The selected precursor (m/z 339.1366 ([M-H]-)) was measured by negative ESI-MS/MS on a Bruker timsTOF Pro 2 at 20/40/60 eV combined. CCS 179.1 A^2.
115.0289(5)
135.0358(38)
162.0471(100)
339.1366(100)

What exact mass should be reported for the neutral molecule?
340.1448
Empirical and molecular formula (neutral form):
C17H17FN6O
Ion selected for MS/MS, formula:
C17H16FN6O-
Fragmentation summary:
162.0471 C8H5FN3-
Functional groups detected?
lactam, benzene ring, pyrazole, pyrimidine, aryl fluoride
Q: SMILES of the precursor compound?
CN1C(=O)CC(Nc2ncnc3cccc(F)c23)C1c1ccnn1C
